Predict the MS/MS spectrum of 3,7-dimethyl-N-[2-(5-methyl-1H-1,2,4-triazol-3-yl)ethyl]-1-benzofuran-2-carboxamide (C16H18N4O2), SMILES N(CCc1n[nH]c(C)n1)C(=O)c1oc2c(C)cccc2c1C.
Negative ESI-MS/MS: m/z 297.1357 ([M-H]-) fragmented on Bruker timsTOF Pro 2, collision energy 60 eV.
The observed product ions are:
```text
1) 96.0575/100% C4H6N3-
2) 108.0555/11% C5H6N3-
3) 145.0677/8% C10H9O-
4) 95.0505/3%
```
Collision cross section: 176.4
